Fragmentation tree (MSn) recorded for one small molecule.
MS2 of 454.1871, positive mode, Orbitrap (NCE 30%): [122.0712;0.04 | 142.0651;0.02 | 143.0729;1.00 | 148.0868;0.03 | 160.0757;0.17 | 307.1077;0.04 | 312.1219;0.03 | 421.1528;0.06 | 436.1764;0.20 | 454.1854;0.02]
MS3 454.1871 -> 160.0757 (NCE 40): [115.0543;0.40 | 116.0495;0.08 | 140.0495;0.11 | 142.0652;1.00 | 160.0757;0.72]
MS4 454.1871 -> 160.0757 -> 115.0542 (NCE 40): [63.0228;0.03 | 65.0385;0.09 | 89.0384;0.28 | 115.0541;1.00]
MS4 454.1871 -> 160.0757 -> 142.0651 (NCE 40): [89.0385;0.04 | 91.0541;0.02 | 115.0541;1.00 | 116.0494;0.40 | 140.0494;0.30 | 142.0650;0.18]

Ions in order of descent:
C26H24N5O3+ -(C16H14N4O2)-> C10H10NO+ -(CH3NO)-> C9H7+
C26H24N5O3+ -(C16H14N4O2)-> C10H10NO+ -(H2O)-> C10H8N+
Adduct	[M+H]+
Formula	C26H23N5O3
Smiles	COc1ccc(NC(=O)c2cc(C)nc3cc(C)nn23)cc1OCc1ccc2ccccc2n1
